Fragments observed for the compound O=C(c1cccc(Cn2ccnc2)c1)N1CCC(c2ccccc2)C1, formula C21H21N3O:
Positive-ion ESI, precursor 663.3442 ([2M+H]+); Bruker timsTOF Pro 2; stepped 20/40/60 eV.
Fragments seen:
strong (>30%): 332.1768 [C21H22N3O+]
medium (5-30%): 119.0500 [C8H7O+]
weak (<5%): 185.0718 [C11H9N2O+] 264.1395 [C18H18NO+]
Collision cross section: 257.9
